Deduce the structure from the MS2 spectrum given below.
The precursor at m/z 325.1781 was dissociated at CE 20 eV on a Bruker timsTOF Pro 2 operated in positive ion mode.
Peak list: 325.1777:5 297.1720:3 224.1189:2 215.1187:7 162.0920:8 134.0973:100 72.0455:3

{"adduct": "[M+H]+", "formula": "C17H20N6O", "smiles": "Cc1cnn(Cc2cn(C(C(=O)N(C)C)c3ccccc3)nn2)c1"}
